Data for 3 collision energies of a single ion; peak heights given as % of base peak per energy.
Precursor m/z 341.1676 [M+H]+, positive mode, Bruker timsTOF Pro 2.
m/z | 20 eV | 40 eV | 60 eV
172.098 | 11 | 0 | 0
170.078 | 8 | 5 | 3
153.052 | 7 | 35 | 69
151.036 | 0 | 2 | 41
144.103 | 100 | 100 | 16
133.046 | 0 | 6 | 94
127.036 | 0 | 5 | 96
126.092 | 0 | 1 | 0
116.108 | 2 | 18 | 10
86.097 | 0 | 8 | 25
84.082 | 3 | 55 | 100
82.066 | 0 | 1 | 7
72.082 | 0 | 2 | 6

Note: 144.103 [C7H14NO2+] is the top peak at low CE, replaced by 84.082 [C5H10N+] once the energy is high.
{"formula": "C17H22F2N2O3", "smiles": "COCC(=O)NC(C(=O)NC1CC1c1ccc(F)cc1F)C(C)C"}
